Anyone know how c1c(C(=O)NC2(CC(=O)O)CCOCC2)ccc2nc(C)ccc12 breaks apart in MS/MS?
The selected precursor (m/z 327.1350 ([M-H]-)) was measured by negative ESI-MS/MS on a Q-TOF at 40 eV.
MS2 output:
111.0438 4
142.0658 13
184.0775 3
185.0720 100
237.1032 7
283.1460 5
Collision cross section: 184.8
